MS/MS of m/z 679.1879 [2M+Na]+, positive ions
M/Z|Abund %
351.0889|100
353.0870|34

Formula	C15H18ClFN2O3
Rdbe	7
Instrument	Bruker timsTOF Pro 2
Collision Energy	20 eV
Ccs	256.5
